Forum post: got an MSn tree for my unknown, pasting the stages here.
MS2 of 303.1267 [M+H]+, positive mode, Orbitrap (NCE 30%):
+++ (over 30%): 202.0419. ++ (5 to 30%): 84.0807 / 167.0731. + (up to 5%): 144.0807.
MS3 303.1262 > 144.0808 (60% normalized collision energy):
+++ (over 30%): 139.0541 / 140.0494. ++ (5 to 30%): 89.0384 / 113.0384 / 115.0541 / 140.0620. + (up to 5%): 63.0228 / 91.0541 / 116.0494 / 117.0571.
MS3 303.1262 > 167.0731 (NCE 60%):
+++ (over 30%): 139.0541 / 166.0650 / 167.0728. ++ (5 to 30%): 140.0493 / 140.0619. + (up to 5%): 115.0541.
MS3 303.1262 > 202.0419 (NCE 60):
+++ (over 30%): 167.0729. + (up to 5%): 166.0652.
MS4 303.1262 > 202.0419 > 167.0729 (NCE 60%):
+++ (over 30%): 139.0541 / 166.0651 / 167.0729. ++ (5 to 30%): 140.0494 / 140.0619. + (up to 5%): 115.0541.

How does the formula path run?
C17H20ClN2O+ -(C7H10ClNO)-> C10H10N+
C17H20ClN2O+ -(C5H11ClNO)-> C12H9N+
C17H20ClN2O+ -(C5H11NO)-> C12H9ClN+ -(Cl)-> C12H9N+
{"formula": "C17H19ClN2O", "smiles": "n1ccccc1C(OC1CCNCC1)c1ccc(Cl)cc1"}
